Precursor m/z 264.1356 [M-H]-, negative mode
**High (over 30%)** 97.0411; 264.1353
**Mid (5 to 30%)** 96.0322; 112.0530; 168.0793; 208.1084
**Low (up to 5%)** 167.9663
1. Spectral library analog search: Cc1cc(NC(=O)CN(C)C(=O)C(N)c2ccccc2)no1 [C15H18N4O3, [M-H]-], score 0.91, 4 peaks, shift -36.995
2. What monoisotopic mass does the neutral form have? 265.1426
3. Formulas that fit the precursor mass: C13H19N3O3 (+0.9 ppm), C10H20FN3O4 (-3.4 ppm), C13H22ClF2N (+7.5 ppm); 10 CHNOPSFCl formulas within 10 ppm
4. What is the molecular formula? C13H19N3O3
5. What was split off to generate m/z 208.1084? C3H4O
6. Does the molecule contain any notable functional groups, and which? amide
7. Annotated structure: N(C)(CC(=O)Nc1cc(C)on1)C(=O)C1CCCC1
8. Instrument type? Bruker timsTOF Pro 2
9. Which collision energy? 20/40/60 eV combined
10. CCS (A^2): 168.2
